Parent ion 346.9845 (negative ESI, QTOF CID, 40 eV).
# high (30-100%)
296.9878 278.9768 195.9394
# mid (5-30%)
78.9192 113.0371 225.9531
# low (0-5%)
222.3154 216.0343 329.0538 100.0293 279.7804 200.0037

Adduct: [M-H]-
Formula: C12H11BrF2N2O3
Groups: amide, benzene ring, aryl bromide
Smiles: NC(=O)C1(NC(=O)c2ccc(Br)cc2OC(F)F)CC1
